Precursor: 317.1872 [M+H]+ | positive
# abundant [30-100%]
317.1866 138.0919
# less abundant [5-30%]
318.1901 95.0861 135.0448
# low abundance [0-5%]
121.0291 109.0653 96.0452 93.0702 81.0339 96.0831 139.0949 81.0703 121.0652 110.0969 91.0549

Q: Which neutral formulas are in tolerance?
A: C8H25FN8O2S (-1.9 ppm), C18H24N2O3 (+3.9 ppm), C13H22F2N6O (-7.6 ppm), C11H21FN8O2 (+8.8 ppm); 26 CHNOPSFCl formulas within 10 ppm
Q: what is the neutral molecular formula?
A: C18H24N2O3
Q: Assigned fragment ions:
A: 138.0919 C8H12NO+; 135.0448 C8H7O2+; 121.0291 C7H5O2+; 109.0653 C7H9O+; 95.0861 C7H11+
Q: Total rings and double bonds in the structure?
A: 8
Q: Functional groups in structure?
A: urea; benzene ring; piperidine; pyrrolidine
Q: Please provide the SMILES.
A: CC1(C)C2CN(C(=O)NCCC3COc4ccccc4O3)CC21
Q: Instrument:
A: Bruker timsTOF Pro 2
Q: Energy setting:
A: stepped 20/40/60 eV
Q: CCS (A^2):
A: 177.9
